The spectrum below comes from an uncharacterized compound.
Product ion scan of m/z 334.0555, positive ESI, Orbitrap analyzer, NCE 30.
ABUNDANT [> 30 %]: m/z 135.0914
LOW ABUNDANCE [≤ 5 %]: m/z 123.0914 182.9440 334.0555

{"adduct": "[M+H]+", "formula": "C15H16BrN3O", "smiles": "c1cc(Br)cc(C(=O)NCc2cc(C3CC3)n(C)n2)c1"}
